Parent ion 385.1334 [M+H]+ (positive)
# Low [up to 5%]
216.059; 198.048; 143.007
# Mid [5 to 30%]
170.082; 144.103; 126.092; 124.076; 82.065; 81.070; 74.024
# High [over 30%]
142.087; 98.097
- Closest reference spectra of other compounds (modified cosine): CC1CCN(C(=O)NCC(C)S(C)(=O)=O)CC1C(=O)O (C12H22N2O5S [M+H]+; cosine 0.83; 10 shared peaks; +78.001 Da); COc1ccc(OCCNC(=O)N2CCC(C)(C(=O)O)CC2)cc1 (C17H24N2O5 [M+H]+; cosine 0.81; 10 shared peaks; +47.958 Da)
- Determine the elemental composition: C18H22ClFN2O4
- Elucidated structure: CC1(C(=O)O)CCN(C(=O)NC2CCOC2c2ccc(Cl)c(F)c2)CC1
- MS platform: Bruker timsTOF Pro 2
- Which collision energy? 40 eV
- CCS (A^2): 193.4
